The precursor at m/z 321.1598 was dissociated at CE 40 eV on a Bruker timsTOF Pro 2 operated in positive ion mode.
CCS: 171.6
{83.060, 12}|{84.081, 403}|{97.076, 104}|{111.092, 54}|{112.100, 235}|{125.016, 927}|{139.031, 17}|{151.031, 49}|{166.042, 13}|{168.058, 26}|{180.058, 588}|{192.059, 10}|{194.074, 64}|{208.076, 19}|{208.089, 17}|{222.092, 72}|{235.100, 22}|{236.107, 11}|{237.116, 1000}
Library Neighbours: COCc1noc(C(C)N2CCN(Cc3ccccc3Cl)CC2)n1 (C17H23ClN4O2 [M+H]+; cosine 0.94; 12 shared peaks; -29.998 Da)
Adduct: [M+H]+
Neutral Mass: 320.1516
Formula: C15H21ClN6
Fragments: 237.116 C13H18ClN2+; 222.092 C12H15ClN2+; 194.074 C11H13ClN+; 180.058 C10H11ClN+; 125.016 C7H6Cl+; 112.100 C6H12N2+; 97.076 C5H9N2+; 84.081 C5H10N+
Diagnostic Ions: 125.016 = chlorobenzyl
Smiles: n1nnc(C(C)N2CCN(Cc3cccc(Cl)c3)CC2)n1C
